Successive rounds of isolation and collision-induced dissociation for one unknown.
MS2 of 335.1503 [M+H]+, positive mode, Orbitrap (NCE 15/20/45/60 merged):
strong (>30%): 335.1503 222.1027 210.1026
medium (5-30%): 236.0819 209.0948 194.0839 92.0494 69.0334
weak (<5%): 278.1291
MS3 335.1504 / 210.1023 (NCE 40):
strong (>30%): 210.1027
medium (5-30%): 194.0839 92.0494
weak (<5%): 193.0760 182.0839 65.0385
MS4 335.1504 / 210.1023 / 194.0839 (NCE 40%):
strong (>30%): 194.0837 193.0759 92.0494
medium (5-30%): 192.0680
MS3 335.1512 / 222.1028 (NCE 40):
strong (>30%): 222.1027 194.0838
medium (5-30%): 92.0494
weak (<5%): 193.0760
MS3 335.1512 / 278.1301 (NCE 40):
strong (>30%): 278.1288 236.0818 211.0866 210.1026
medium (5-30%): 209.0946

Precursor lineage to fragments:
C19H19N4O2+, minus C6H7NO2 gives C13H12N3+, minus H2N gives C13H10N2+
C19H19N4O2+, minus C5H7NO2 gives C14H12N3+
What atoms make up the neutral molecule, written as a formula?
C19H18N4O2
Structure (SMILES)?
C(NC(=O)C1CC1)C(=O)Nc1ccc(-n2cnc3ccccc32)cc1
